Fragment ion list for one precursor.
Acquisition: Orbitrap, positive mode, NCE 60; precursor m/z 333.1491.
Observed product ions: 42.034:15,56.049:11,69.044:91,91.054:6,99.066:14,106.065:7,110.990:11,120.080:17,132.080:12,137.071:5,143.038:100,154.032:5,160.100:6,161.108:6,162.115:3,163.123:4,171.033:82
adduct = [M+H]+
neutral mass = 332.1419
precursor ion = C15H21N6OS+
fragments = 171.033 C5H7N4OS+; 143.038 C4H7N4S+; 120.080 C8H10N+
formula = C15H20N6OS
rdbe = 9
groups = amide; aniline nitrogen; thioether; benzene ring; piperazine
smiles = Cc1nnc(SCC(=O)N2CCN(c3ccccc3)CC2)n1N
name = 2-[(4-amino-5-methyl-4H-1,2,4-triazol-3-yl)sulfanyl]-1-(4-phenylpiperazin-1-yl)ethanone
